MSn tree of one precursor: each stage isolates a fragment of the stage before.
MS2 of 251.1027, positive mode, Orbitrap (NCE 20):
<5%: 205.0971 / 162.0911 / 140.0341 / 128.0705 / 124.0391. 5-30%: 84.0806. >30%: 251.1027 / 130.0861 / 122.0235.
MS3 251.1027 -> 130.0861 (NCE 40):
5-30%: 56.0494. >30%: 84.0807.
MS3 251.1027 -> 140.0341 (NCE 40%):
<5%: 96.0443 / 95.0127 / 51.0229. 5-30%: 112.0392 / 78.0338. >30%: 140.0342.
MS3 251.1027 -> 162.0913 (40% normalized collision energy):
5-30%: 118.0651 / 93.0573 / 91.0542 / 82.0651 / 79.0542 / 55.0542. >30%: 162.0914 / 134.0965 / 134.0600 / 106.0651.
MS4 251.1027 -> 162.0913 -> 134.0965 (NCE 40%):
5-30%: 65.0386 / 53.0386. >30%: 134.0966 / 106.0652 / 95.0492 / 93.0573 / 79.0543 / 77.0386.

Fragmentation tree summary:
C12H15N2O4+ -(C6H3NO2)-> C6H12NO2+
C12H15N2O4+ -(C6H9NO)-> C6H6NO3+
{"adduct": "[M+H]+", "formula": "C12H14N2O4", "smiles": "O=C(O)C1CCCCN1C(=O)c1ccc(=O)[nH]c1"}
